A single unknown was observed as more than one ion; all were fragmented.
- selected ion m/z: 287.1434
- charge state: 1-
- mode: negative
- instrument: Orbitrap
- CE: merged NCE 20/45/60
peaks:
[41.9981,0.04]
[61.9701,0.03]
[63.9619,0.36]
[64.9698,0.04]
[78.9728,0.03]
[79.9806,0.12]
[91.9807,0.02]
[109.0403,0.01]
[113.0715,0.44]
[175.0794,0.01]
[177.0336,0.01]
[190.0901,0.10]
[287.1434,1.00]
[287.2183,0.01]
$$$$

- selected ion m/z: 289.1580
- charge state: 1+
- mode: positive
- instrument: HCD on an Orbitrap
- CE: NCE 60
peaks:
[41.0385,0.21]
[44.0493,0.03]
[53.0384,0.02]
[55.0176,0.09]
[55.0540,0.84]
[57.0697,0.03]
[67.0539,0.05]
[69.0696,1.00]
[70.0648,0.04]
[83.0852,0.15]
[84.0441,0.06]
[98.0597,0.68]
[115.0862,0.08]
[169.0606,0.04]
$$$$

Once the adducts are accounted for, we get 288.1507 from 287.1434 as [M-H]-, 288.1507 from 289.1580 as [M+H]+.
1. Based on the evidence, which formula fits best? C13H24N2O3S
2. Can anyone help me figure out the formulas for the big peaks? from the [M+H]+ precursor, 98.0597 C5H8NO+, 83.0852 C6H11+, 69.0696 C5H9+, 55.0540 C4H7+, 41.0385 C3H5+
3. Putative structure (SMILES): O=C1CC(CNS(=O)(=O)CCC2CCCCC2)CN1
